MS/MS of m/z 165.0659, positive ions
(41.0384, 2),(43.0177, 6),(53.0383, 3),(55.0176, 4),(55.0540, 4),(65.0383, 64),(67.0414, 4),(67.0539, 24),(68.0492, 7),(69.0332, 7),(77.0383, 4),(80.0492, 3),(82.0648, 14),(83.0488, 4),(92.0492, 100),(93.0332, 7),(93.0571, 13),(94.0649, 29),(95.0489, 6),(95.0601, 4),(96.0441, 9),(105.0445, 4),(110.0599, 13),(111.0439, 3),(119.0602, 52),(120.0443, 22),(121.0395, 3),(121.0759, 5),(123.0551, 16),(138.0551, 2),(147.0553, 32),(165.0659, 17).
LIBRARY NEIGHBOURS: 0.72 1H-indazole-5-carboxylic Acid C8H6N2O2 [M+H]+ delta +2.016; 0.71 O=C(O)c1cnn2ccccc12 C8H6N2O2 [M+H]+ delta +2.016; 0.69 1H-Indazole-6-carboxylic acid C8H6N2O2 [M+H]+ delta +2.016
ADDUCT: [M+H]+
CANDIDATE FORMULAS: C8H8N2O2 (+0.3 ppm)
FORMULA: C8H8N2O2
GROUPS: carboxylic acid; pyrimidine
SMILES: c1(C2CC2)ncncc1C(=O)O
INSTRUMENT: Orbitrap ID-X
COLLISION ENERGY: NCE 45%
